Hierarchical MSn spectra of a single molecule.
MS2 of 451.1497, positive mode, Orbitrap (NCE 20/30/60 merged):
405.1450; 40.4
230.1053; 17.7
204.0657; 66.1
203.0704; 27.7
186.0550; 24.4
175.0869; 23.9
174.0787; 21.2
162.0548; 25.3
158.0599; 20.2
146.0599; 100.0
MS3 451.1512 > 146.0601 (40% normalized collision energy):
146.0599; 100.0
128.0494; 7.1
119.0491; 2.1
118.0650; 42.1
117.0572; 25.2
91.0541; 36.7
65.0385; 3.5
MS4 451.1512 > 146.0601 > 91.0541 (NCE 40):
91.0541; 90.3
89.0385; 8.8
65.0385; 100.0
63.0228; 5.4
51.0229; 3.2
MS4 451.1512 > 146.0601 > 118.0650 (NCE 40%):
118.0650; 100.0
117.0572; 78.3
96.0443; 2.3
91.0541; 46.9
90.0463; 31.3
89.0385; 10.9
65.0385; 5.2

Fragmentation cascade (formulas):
C24H23N2O7+ -(C15H15NO6)-> C9H8NO+ -(C2HNO)-> C7H7+
C24H23N2O7+ -(C15H15NO6)-> C9H8NO+ -(CO)-> C8H8N+
- What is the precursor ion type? [M+H]+
- Formula: C24H22N2O7
- Structure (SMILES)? c12cc(O)ccc1[nH]cc2CC(NC(=O)C(C)Oc1ccc2c(C)cc(=O)oc2c1)C(=O)O
